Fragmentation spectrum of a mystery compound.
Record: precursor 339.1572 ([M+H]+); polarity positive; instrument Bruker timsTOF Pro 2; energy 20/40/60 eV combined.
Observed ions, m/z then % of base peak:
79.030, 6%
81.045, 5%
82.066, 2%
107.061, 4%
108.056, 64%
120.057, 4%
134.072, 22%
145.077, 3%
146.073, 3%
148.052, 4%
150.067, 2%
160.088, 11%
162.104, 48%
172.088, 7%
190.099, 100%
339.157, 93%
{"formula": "C17H18N6O2", "rdbe": "12", "smiles": "N(C(=O)C1CCN(c2cnccn2)CC1)c1cnc2onc(C)c2c1"}
